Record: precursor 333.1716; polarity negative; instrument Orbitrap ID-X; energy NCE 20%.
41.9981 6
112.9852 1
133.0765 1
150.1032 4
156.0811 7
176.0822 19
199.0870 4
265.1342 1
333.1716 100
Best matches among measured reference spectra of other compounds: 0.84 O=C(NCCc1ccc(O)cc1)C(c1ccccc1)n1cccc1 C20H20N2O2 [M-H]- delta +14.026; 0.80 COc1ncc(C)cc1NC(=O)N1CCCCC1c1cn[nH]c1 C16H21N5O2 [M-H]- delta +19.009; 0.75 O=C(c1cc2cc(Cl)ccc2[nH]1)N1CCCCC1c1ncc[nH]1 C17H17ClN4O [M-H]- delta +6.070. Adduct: [M-H]-. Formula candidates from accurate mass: C20H22N4O (-1.5 ppm), C19H26O5 (+2.6 ppm), C9H24F2N6O5 (+3.7 ppm), C17H23FN4O2 (-4.9 ppm); 15 CHNOPSFCl formulas within 5 ppm. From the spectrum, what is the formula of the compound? C20H22N4O. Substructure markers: 41.9981 = cyanate. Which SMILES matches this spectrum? O=C(c1ccc(Cc2ccccc2)[nH]1)N1CCCCC1c1ncc[nH]1.
